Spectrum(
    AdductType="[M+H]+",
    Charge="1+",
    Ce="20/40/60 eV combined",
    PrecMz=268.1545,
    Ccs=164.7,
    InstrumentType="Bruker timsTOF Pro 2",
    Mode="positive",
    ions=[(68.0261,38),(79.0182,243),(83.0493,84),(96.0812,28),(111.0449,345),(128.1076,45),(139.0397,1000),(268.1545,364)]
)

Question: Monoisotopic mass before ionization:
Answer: 267.1471
Question: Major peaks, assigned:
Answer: 139.0397 C7H7O3+; 111.0449 C6H7O2+; 79.0182 C5H3O+
Question: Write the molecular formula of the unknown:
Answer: C14H21NO4
Question: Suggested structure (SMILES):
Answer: COCC1CCCN(Cc2ccc(C(=O)OC)o2)C1
